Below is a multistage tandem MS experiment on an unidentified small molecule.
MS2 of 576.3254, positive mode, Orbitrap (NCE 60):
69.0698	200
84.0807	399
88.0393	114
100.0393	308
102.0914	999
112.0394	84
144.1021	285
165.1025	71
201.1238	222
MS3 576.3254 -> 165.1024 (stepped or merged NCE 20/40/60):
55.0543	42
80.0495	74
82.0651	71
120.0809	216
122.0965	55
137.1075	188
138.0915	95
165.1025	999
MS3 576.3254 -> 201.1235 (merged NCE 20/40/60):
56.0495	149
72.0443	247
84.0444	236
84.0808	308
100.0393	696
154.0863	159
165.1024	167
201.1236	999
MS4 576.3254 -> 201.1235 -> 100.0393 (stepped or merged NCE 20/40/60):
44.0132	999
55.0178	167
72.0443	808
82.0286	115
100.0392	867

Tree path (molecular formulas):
C25H46N5O10+ -(C16H33N3O9)-> C9H13N2O+
C25H46N5O10+ -(C16H29N3O7)-> C9H17N2O3+ -(C5H11NO)-> C4H6NO2+
Adduct: [M+H]+
Formula: C25H45N5O10
Smiles: CC(=O)N(O)CCCCCNC(=O)CCC(=O)N(O)CCCCCNC(=O)CCC(=O)N(O)CCCCC(=O)O
Name: MFO-1
